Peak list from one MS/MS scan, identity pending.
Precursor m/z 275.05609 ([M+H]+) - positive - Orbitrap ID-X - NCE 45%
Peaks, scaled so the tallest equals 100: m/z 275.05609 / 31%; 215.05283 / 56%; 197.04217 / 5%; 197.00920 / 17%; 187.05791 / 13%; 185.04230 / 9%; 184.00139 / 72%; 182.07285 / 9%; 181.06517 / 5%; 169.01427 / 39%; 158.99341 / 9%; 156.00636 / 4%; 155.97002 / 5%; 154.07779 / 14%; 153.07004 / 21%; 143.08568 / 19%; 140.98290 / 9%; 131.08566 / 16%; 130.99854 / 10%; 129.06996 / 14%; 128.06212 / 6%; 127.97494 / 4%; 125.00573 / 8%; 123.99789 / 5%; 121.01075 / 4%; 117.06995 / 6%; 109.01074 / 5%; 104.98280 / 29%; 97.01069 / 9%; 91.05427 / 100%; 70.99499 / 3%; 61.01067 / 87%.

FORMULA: C15H14OS2
SMILES: c1ccc(C=C2CCC(=C3SCCS3)C2=O)cc1
